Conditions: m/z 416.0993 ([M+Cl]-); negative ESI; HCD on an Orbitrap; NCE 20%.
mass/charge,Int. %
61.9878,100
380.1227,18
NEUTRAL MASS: 381.1300
PRECURSOR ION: C18H18ClF3N3O3-
FRAGMENTS: 380.1227 C18H17F3N3O3-
NEUTRAL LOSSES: ClH (hydrogen chloride) to 380.1227
FORMULA: C18H18F3N3O3
RDBE: 10
GROUPS: amide, benzene ring, pyridine, morpholine, trifluoromethyl
SMILES: c1(OC(F)(F)F)ccc(CNC(=O)c2cncc(N3CCOCC3)c2)cc1
